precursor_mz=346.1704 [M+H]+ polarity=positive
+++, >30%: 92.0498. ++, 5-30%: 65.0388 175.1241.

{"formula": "C17H23N5OS", "precursor_ion": "C17H24N5OS+", "fragments": "175.1241 C11H15N2+, 92.0498 C6H6N+, 65.0388 C5H5+", "groups": "amide; tertiary amine; pyridine; piperidine", "smiles": "CCCc1nnc(NC(=O)C2CCCCN2Cc2cccnc2)s1", "instrument": "Bruker timsTOF Pro 2", "collision_energy": "60 eV", "ccs": "187.1"}
